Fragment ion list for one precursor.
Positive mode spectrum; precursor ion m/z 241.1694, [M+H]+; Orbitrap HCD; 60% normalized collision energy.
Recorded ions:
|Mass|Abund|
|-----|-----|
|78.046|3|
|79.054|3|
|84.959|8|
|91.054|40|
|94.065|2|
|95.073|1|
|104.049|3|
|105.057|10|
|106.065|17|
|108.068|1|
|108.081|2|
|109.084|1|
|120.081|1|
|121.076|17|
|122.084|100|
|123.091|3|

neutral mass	240.1626
precursor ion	C16H21N2+
fragments	122.084 C7H10N2+, 106.065 C7H8N+, 91.054 C7H7+
formula	C16H20N2
class	Phenylpropylamines
smiles	Cc1ccc(NCCCc2ccccc2)c(N)c1
name	JSH-23
